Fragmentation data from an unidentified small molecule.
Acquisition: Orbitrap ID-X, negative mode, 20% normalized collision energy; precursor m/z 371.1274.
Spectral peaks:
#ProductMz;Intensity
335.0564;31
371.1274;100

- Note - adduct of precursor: [M-H]-
- Anyone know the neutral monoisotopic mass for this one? 372.1353
- State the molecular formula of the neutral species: C19H21ClN4O2
- Unsaturation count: 11
- Which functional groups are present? amide, aniline nitrogen, benzene ring, pyridine, piperidine, aryl chloride
- Propose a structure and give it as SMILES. CNc1ccc(Cl)c(C(=O)NC2CCN(C(=O)c3ccncc3)CC2)c1
